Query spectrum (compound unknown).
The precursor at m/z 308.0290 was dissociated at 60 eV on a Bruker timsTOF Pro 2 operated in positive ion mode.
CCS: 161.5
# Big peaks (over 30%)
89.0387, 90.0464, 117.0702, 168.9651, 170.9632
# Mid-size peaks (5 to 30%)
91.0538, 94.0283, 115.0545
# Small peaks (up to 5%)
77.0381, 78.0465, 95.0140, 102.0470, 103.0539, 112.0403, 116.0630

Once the [M+H-NH3]+ adduct is accounted for, M = 308.0290 + 16.0193 = 324.0483 Da.
The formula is C14H17BrN2O2 (+2.9 ppm, RDBE 7).
Going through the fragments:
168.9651 C7H6Br+, loss of C7H9NO2
117.0702 C9H9+, loss of C5H6BrNO2
115.0545 C9H7+, loss of C5H8BrNO2
103.0539 C8H7+, loss of C6H8BrNO2
94.0283 C5H4NO+, loss of C9H11BrO
91.0538 C7H7+, loss of C7H8BrNO2; benzyl/tropylium
Putative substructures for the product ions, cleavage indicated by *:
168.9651 *C(*)c1ccc(Br)cc1
117.0702 *CC(C)c1ccc(*)cc1
115.0545 *CC(C)c1ccc(*)cc1
103.0539 *c1ccc(C(*)C)cc1
The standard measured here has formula C14H17BrN2O2 and structure O=C(N)C1CC1C(=O)NCC(C)c1ccc(Br)cc1.
